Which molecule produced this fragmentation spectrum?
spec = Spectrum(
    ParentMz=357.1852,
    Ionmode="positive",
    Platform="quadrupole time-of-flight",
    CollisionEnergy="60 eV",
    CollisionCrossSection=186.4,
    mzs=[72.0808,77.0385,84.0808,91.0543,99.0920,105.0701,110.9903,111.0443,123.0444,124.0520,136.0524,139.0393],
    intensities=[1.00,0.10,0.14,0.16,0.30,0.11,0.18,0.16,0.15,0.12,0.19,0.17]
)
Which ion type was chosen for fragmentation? [M+H]+. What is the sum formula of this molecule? C17H28N2O4S. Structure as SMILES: CCOc1cc(S(=O)(=O)N2CCN(CC)CC2)c(OCC)cc1C.
